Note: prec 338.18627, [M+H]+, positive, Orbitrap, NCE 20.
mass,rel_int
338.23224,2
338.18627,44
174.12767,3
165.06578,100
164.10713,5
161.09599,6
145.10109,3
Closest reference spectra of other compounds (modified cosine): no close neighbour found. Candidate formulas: C20H23N3O2 (-0.1 ppm), C10H21F2N9O2 (+1.1 ppm), C12H27N5O4S (+1.8 ppm), C15H24ClN7 (+2.4 ppm); 14 CHNOPSFCl formulas within 5 ppm. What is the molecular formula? C20H23N3O2. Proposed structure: COc1ccc(NC(=O)N2CC3(CCC3)C2c2ccccc2)c(C)n1.
